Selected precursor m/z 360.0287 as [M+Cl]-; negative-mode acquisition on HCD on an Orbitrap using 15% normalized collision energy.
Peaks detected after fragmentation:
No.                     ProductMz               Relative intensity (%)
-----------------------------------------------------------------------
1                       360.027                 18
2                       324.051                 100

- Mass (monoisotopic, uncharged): 325.0594
- So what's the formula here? C15H11ClF3N3
- Fragmentation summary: 324.051 C15H10ClF3N3-
- Characteristic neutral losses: ClH (hydrogen chloride) to 324.051
- Which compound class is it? Benzimidazoles
- In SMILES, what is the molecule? Nc1nc2cc(C(F)(F)F)ccc2n1Cc1ccc(Cl)cc1
